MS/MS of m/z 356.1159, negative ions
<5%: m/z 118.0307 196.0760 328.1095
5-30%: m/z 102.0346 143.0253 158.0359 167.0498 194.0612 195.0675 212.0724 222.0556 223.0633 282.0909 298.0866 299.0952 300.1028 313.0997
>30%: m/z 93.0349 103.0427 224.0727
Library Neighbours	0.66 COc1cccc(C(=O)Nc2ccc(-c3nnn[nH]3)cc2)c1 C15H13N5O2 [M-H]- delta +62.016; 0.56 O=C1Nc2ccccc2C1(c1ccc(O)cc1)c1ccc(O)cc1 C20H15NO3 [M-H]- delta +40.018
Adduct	[M-H]-
Formula	C20H15N5O2
Fragments	212.0724 C13H10NO2-, 196.0760 C13H10NO-, 194.0612 C13H8NO-, 167.0498 C12H7O-, 118.0307 C7H4NO-, 103.0427 C7H5N-, 102.0346 C7H4N-, 93.0349 C6H5O-
Name	3-phenoxy-N-[3-(1H-1,2,3,4-tetrazol-5-yl)phenyl]benzamide
Smiles	O=C(Nc1cccc(-c2nnn[nH]2)c1)c1cccc(Oc2ccccc2)c1
Instrument	Bruker timsTOF Pro 2
Collision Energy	40 eV
Ccs	180.7
